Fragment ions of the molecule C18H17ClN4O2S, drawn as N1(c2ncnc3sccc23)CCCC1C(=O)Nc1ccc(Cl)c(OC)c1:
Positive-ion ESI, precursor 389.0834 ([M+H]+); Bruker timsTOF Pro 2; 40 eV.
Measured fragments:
# Small, <5%
164.029,178.055,222.070,232.055 [C11H10N3OS+]
# Medium, 5-30%
150.025,175.033 [C9H7N2S+],176.028 [C8H6N3S+]
# Large, >30%
177.036,204.060 [C10H10N3S+],389.084 [C18H18ClN4O2S+]
